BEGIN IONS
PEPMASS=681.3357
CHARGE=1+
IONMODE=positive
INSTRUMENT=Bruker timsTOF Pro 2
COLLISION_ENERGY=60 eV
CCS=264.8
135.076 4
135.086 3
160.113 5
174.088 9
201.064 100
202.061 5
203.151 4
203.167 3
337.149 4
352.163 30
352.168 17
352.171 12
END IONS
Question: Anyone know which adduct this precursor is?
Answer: [2M+Na]+
Question: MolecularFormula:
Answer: C18H23N3O3
Question: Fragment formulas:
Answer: 352.163 C18H23N3NaO3+; 201.064 C9H10N2NaO2+
Question: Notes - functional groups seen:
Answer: amide; methoxy; benzene ring; pyrimidine
Question: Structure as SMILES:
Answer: COc1cc(C)ccc1CNC(=O)c1c(C)nc(C(C)C)[nH]c1=O
